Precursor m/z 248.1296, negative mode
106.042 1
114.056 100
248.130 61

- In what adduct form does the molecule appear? [M-H]-
- neutral_monoisotopic_mass: 249.1365
- Composition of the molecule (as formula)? C14H19NO3
- Determine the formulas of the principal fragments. 114.056 C5H8NO2-
- What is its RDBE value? 6
- Resolved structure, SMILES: COc1ccc(CCN2CCCC2C(=O)O)cc1
- Instrument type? Bruker timsTOF Pro 2
- Which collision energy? stepped 20/40/60 eV
- CCS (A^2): 166.1
